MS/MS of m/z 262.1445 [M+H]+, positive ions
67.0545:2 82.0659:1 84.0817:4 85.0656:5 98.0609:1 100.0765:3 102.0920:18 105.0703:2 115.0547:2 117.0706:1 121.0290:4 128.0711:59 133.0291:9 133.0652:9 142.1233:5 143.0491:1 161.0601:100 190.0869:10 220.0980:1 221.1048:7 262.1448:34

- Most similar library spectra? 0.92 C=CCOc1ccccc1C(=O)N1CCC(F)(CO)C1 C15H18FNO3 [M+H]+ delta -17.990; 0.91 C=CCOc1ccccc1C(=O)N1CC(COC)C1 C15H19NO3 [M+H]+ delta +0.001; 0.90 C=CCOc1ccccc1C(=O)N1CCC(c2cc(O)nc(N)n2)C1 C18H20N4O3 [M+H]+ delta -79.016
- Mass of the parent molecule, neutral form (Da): 261.1365
- Formulas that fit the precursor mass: C12H20FNO4 (-1.6 ppm), C15H19NO3 (+2.8 ppm), C13H21F2NS (+3.6 ppm), C8H16FN7O2 (+8.7 ppm); 9 CHNOPSFCl formulas within 10 ppm
- Elemental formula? C15H19NO3
- Formula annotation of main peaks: 190.0869 C11H12NO2+, 161.0601 C10H9O2+, 133.0291 C8H5O2+, 128.0711 C6H10NO2+, 102.0920 C5H12NO+
- Functional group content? amide; alcohol; benzene ring; pyrrolidine
- Record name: {1-[2-(prop-2-en-1-yloxy)benzoyl]pyrrolidin-3-yl}methanol
- Propose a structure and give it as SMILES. C=CCOc1ccccc1C(=O)N1CCC(CO)C1
- Instrument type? Bruker timsTOF Pro 2
- Energy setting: 20 eV
